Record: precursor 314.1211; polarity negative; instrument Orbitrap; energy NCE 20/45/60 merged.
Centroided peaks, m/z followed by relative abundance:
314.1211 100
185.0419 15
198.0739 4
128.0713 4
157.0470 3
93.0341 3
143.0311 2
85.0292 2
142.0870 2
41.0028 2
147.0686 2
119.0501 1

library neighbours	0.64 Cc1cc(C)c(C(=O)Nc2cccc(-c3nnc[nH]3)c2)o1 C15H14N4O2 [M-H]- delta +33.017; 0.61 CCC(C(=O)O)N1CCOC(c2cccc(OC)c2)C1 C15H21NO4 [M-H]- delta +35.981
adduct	[M-H]-
neutral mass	315.1282
formula	C15H19F2NO4
rdbe	6
smiles	O=C(O)CCCN1CCOC(c2ccc(OC(F)F)cc2)C1
